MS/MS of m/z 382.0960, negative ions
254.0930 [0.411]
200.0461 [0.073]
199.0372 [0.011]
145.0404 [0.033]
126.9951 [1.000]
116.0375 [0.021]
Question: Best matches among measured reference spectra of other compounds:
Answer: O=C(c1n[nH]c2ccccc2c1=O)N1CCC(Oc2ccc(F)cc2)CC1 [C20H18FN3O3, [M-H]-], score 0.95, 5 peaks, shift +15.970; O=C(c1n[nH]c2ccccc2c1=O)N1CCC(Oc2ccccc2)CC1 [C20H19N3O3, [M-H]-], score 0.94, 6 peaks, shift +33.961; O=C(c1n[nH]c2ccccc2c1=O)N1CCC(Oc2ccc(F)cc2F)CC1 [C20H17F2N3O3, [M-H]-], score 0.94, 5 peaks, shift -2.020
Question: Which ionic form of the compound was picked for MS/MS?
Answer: [M-H]-
Question: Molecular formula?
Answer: C20H18ClN3O3
Question: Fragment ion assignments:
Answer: 254.0930 C14H12N3O2-; 200.0461 C10H6N3O2-; 126.9951 C6H4ClO-
Question: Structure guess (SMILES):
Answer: O=C(c1n[nH]c2ccccc2c1=O)N1CCC(Oc2ccccc2Cl)CC1
Question: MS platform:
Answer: Bruker timsTOF Pro 2
Question: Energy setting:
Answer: 40 eV
Question: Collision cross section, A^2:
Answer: 194.7
